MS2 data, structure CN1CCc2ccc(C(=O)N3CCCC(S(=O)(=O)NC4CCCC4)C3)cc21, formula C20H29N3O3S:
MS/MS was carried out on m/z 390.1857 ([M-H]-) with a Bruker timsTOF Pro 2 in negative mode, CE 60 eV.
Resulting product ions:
High (30-100%): 63.963 [O2S-],64.971 [HO2S-],148.046 [C5H10NO2S-]
Mid (5-30%): 130.031 [C8H4NO-],147.035 [C5H9NO2S-],148.088
Low (0-5%): 129.057,158.063 [C10H8NO-],202.089 [C9H16NO2S-],225.103 [C14H13N2O-],274.123
Collision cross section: 193.6
